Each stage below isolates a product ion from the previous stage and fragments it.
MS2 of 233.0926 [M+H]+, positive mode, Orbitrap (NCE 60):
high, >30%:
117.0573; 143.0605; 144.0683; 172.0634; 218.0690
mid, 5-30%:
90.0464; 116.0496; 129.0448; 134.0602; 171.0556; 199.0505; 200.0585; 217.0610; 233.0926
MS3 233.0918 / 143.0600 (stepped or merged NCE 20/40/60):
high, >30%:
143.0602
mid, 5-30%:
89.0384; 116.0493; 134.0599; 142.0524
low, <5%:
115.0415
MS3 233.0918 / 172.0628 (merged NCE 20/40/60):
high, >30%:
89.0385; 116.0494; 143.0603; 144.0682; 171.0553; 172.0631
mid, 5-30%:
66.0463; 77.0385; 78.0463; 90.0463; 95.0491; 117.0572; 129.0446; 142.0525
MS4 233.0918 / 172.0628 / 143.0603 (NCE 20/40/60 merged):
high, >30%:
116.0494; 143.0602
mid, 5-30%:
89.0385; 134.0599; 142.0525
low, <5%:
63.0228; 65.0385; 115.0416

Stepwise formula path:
C12H13N2O3+, minus C3H6O3 gives C9H7N2+
C12H13N2O3+, minus C2H5O2 gives C10H8N2O+, minus CHO gives C9H7N2+
Formula:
C12H12N2O3
Identify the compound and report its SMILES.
c1cc(OC)c(-n2cnc(C(=O)O)c2)cc1C
